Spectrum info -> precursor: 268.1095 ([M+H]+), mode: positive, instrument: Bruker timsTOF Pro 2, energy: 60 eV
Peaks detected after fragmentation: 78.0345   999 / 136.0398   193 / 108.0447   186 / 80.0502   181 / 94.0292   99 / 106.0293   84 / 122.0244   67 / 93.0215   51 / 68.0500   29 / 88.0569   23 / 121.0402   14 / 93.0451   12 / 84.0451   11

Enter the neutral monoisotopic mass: 267.1019. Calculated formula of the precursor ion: C12H15FN3O3+. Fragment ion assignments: 136.0398 C7H6NO2+, 108.0447 C6H6NO+, 94.0292 C5H4NO+. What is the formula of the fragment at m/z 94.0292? C5H4NO+. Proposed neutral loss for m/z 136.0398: C5H9FN2O. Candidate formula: C12H14FN3O3. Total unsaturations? 7. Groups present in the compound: amide, methoxy, pyridine, pyrrolidine. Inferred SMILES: COc1ncccc1C(=O)N1CC(F)CC1C(N)=O.
